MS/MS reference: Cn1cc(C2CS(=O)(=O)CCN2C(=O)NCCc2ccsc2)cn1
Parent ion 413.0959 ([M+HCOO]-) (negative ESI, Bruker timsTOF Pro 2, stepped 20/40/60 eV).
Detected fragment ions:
63.963:0.046, 95.061:0.049, 122.072:0.057, 152.018:0.050, 214.066:1.000, 275.097:0.033, 367.091:0.154
CCS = 192.6
